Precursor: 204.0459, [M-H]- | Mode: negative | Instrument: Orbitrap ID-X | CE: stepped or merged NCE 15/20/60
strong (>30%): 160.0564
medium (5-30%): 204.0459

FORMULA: C11H8FNO2
FRAGMENTS: 160.0564 C10H7FN-
NEUTRAL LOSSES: CO2 (carbon dioxide) to 160.0564
GROUPS: carboxylic acid, benzene ring, pyridine, aryl fluoride
SMILES: Cc1nc2cc(F)ccc2cc1C(=O)O
NAME: 7-fluoro-2-methylquinoline-3-carboxylic acid
